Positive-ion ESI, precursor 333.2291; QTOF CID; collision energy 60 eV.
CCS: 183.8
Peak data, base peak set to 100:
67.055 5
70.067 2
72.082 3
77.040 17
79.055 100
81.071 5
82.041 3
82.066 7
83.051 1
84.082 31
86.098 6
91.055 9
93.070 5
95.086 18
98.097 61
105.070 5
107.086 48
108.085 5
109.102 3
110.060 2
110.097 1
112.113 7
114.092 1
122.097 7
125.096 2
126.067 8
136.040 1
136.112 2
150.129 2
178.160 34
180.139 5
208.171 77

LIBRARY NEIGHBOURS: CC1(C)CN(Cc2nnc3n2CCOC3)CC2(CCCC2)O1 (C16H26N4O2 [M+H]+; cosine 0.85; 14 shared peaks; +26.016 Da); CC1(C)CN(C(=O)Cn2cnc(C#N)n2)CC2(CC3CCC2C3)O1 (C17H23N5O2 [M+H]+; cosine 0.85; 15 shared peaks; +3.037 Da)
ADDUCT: [M+H]+
CANDIDATE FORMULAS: C18H28N4O2 (+1.8 ppm), C17H33ClN2O2 (-3.7 ppm), C15H32N4O2S (-8.3 ppm), C14H24N10 (+9.9 ppm); 16 CHNOPSFCl formulas within 10 ppm
FORMULA: C18H28N4O2
FRAGMENTS: 208.171 C13H22NO+, 178.160 C12H20N+, 107.086 C8H11+, 98.097 C6H12N+, 79.055 C6H7+
RDBE: 7
GROUPS: tertiary amine; morpholine
SMILES: CC1(C)CN(Cc2nnc3n2CCOC3)CC2(CC3CCC2C3)O1
